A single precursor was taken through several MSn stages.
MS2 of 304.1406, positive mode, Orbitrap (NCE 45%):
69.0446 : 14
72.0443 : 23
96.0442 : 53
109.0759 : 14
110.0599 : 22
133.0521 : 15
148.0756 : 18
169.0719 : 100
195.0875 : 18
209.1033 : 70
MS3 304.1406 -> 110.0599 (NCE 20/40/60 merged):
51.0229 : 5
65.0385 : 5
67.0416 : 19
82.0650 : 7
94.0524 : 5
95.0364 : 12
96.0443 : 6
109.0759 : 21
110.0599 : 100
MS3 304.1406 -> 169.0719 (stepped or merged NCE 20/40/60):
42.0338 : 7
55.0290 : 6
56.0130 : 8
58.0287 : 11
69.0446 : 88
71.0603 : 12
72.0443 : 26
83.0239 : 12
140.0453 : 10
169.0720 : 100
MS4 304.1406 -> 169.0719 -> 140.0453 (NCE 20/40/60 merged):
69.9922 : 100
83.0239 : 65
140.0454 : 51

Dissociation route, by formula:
C14H18N5O3+ -(C8H10N4O2)-> C6H8NO+
C14H18N5O3+ -(C8H9NO)-> C6H9N4O2+ -(CH3N)-> C5H6N3O2+
1. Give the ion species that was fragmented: [M+H]+
2. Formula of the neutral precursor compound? C14H17N5O3
3. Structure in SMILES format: COc1nc(OC)nc(N2CC(COc3cccnc3)C2)n1
